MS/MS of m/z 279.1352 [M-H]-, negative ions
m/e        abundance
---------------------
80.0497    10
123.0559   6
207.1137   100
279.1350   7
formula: C14H20N2O4
fragments: 207.1137 C11H15N2O2-; 123.0559 C6H7N2O-; 80.0497 C5H6N-
smiles: Cn1cccc1C(=O)N(CCC(=O)O)CC1CCCO1
name: 3-[1-(1-methyl-1H-pyrrol-2-yl)-N-[(oxolan-2-yl)methyl]formamido]propanoic acid
instrument: Bruker timsTOF Pro 2
collision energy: stepped 20/40/60 eV
ccs: 177.6
